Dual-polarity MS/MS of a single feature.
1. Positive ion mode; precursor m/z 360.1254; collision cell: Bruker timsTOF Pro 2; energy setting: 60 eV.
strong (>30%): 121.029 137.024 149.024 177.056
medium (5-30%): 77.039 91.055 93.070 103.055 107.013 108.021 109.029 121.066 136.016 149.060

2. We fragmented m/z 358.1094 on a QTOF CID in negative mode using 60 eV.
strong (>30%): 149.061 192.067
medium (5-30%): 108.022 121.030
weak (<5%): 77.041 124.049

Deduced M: 359.1181 from 360.1254 as [M+H]+; 359.1167 from 358.1094 as [M-H]-.
Question: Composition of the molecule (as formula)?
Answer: C19H18FNO5
Question: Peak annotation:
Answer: from the [M+H]+ precursor, 136.016 C7H4O3+; 107.013 C6H3O2+; 93.070 C7H9+; 91.055 C7H7+; 77.039 C6H5+
Question: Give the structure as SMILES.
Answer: C(CNC(=O)c1ccc2c(c1)OCCCO2)(C(=O)O)c1ccc(F)cc1
